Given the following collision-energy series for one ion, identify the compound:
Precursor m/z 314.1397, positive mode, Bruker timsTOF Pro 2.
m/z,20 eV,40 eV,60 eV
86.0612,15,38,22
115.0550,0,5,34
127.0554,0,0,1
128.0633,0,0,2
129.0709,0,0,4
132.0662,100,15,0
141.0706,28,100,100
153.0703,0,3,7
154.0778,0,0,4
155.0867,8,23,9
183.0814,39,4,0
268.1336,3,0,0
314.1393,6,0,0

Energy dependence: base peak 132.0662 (C5H10NO3+) at low CE -> 141.0706 (C11H9+) at high CE.
- What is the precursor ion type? [M+H]+
- Based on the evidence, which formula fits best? C18H19NO4
- Enter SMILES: O=C(O)C1COCCN1C(=O)CCc1ccc2ccccc2c1
